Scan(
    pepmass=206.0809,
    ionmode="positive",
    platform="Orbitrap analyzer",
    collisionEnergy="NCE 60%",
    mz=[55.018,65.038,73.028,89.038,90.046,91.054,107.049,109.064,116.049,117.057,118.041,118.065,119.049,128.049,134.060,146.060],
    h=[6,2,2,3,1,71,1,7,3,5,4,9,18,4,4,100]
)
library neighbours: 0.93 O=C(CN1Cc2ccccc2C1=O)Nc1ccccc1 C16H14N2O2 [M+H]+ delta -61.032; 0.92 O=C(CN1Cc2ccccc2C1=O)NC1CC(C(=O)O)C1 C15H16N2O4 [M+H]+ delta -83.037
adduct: [M+H]+
candidate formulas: C9H13F2NS (-0.3 ppm), C11H11NO3 (-1.3 ppm), C6H12ClN5O (+2.9 ppm), C5H12N5O2P (+3.7 ppm)
formula: C11H11NO3
diagnostic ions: 91.054 = benzyl/tropylium
rdbe: 7
groups: carboxylic acid, lactam, benzene ring
smiles: O=C(O)CCN1Cc2ccccc2C1=O
